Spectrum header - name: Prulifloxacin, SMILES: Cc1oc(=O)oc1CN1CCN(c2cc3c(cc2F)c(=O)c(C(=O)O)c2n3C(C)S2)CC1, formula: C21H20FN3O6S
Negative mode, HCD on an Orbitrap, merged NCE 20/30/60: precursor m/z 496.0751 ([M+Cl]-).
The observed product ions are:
strong (>30%): 247.033 416.107 460.101
